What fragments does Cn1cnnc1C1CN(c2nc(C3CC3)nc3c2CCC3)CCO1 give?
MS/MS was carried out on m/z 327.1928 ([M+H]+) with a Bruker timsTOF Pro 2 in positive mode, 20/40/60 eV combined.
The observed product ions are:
Dominant | 202.134 [C12H16N3+]	327.194 [C17H23N6O+]
Intermediate | 121.076 [C7H9N2+]	159.092 [C10H11N2+]	188.119 [C11H14N3+]	244.145 [C14H18N3O+]
Minor | 84.055 [C3H6N3+]	94.065	108.057 [C5H6N3+]	110.072 [C5H8N3+]	126.067 [C5H8N3O+]	133.075 [C8H9N2+]	135.092	173.098	174.106	175.112	200.118 [C12H14N3+]	202.098 [C11H12N3O+]	216.115 [C12H14N3O+]
